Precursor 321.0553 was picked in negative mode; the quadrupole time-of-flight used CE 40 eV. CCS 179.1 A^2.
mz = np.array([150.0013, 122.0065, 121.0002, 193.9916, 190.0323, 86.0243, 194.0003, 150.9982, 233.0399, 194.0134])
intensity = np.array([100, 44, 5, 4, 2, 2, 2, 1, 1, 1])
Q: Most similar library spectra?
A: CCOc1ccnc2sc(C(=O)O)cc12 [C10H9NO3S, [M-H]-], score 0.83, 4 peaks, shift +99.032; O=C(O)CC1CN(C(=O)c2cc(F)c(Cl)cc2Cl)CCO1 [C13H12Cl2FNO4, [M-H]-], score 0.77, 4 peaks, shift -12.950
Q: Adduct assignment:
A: [M-H]-
Q: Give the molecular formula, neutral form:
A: C14H14N2O5S
Q: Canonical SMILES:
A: C1CN(C(=O)c2ncoc2-c2cccs2)CC(CC(=O)O)O1
